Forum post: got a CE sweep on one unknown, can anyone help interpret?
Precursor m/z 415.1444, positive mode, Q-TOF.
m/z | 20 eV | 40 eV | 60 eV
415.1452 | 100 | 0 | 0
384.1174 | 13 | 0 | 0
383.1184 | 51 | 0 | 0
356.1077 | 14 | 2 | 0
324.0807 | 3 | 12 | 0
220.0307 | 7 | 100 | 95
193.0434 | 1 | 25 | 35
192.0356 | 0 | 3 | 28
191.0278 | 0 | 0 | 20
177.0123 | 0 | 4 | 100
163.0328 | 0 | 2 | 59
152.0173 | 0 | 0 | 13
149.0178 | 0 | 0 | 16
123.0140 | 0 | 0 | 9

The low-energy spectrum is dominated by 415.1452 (C20H23N4O4S+), the high-energy spectrum by 177.0123 (C8H5N2OS+).
{"adduct": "[M+H]+", "fragments": "383.1184 C19H19N4O3S+; 356.1077 C18H18N3O3S+; 324.0807 C17H14N3O2S+; 193.0434 C9H9N2OS+; 192.0356 C9H8N2OS+; 191.0278 C9H7N2OS+; 177.0123 C8H5N2OS+; 163.0328 C8H7N2S+", "formula": "C20H22N4O4S", "smiles": "CNC(=O)C(NC(=O)c1sc2nc(COC)nc(OC)c2c1C)c1ccccc1"}
